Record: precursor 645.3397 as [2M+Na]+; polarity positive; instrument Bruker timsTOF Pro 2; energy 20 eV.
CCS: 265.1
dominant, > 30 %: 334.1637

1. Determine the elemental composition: C17H21N5O
2. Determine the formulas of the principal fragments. 334.1637 C17H21N5NaO+
3. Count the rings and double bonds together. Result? 10
